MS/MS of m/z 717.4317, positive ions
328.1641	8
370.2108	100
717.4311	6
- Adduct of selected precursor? [2M+Na]+
- Neutral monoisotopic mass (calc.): 347.2209
- What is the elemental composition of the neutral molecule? C19H29N3O3
- Write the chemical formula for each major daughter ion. 370.2108 C19H29N3NaO3+; 328.1641 C16H23N3NaO3+
- What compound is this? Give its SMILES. COC1CC(C(=O)N(Cc2ccnc(OC(C)C)c2)C2CC2)N(C)C1
- Instrument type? Bruker timsTOF Pro 2
- Which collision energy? stepped 20/40/60 eV
- Collision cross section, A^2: 265.7
